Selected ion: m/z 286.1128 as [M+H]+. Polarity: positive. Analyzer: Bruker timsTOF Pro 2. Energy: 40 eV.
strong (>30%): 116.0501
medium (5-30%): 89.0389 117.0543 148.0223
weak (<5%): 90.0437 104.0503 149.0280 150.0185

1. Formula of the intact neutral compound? C14H15N5S
2. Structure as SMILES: N#Cc1ccc(CSc2nnnn2C2CCCC2)cc1
3. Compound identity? 4-{[(1-cyclopentyl-1H-1,2,3,4-tetrazol-5-yl)sulfanyl]methyl}benzonitrile
